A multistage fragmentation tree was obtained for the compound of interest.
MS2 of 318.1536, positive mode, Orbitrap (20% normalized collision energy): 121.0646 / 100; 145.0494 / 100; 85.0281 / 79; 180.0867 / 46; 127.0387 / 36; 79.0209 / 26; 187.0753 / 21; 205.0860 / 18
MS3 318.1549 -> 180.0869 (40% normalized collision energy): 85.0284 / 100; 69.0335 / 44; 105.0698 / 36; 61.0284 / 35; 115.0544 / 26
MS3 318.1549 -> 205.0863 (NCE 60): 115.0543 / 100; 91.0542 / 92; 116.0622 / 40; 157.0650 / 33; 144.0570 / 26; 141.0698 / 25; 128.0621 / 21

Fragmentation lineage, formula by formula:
C14H24NO7+ -(C2H11NO4)-> C12H13O3+
Q: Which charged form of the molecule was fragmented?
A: [M+NH4]+
Q: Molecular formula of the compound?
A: C14H20O7
Q: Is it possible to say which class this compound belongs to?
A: Organooxygen compounds / Carbohydrates and carbohydrate conjugates
Q: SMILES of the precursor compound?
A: OCCc1ccc(OC2OC(CO)C(O)C(O)C2O)cc1
Q: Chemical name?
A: Icariside D2
Q: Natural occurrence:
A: Rhodiola crenulata
